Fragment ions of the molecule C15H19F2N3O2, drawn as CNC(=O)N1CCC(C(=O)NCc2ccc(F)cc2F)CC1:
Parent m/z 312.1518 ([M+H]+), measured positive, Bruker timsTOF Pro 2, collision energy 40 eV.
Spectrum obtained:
67.0543 0.02 C5H7+
84.0808 0.32 C5H10N+
94.0651 0.06 C6H8N+
110.0604 0.03 C6H8NO+
112.0761 0.49 C6H10NO+
127.0358 1.00 C7H5F2+
238.1037 0.08 C13H14F2NO+
CCS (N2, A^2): 168.7
